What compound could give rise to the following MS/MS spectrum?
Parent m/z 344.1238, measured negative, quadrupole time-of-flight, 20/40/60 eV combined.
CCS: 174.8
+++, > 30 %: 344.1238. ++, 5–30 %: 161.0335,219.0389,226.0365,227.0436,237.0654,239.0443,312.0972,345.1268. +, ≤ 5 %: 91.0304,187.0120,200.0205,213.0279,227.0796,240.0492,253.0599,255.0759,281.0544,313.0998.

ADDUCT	[M-H]-
FORMULA	C15H18F3N3O3
NAME	methyl 2-{[2-(methylcarbamoyl)cyclopentyl]amino}-6-(trifluoromethyl)pyridine-3-carboxylate
SMILES	CNC(=O)C1CCCC1Nc1nc(C(F)(F)F)ccc1C(=O)OC
